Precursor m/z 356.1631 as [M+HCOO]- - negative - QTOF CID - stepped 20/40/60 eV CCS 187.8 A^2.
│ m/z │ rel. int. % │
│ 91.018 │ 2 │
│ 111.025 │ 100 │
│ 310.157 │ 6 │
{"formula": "C15H22FN3O3", "fragments": "310.157 C15H21FN3O3-; 111.025 C6H4FO-", "neutral_losses": "CH2O2 (formic acid from the adduct) to 310.157", "smiles": "c1ccc(OCCNC(=O)NCCC(=O)NC(C)C)cc1F"}
